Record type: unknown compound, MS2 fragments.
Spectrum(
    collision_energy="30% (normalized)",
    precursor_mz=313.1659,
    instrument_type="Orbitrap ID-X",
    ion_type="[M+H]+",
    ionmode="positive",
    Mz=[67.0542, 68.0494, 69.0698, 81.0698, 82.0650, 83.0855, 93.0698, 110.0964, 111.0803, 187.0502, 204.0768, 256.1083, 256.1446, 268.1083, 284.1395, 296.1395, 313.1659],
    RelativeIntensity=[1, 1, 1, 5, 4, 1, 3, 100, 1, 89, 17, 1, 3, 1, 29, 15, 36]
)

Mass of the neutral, [M+H]+ basis: 313.1659 - 1.0073 = 312.1586 Da
Exam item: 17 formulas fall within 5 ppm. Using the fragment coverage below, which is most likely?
C17H20N4O2 0.0 ppm, 100%
C8H22FN8O2P -0.4 ppm, 100%
C9H22ClFN8O -0.9 ppm, 99%
C10H20N10S -2.2 ppm, 60%
C12H21ClN8 +2.7 ppm, 44%
Equal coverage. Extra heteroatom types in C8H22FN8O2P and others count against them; C17H20N4O2 stands (0.0 ppm, RDBE 10).
Explained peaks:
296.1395 C17H18N3O2+, loss of ammonia (H3N)
284.1395 C16H18N3O2+, loss of CH3N
204.0768 C10H10N3O2+, loss of C7H11N
187.0502 C10H7N2O2+, loss of C7H14N2
110.0964 C7H12N+, loss of C10H9N3O2
82.0650 C5H8N+, loss of C12H13N3O2
81.0698 C6H9+, loss of C11H12N4O2
Bond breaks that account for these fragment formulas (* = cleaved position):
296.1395 *CCC(NC(=O)c1ccc2c(=O)[nH]c(C)nc2c1)C1(*)CCC1
284.1395 *CC(NC(=O)c1ccc2c(=O)[nH]c(C)nc2c1)C1(*)CCC1
204.0768 *NC(=O)c1ccc2c(=O)[nH]c(C)nc2c1
187.0502 *C(=O)c1ccc2c(=O)[nH]c(C)nc2c1
The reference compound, Cc1nc2cc(C(=O)NC3CCNC34CCC4)ccc2c(=O)[nH]1, has the formula C17H20N4O2.
